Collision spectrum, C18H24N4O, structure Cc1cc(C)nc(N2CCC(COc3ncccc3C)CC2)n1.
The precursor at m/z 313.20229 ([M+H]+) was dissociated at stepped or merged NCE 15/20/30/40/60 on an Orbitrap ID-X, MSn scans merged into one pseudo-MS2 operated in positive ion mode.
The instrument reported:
# +++ [over 30%]
204.14949
# ++ [5 to 30%]
67.02895; 120.08059; 125.07080; 136.08679; 150.10243; 176.11819
# + [up to 5%]
124.08679; 148.07544; 148.08682; 162.10247; 174.10258
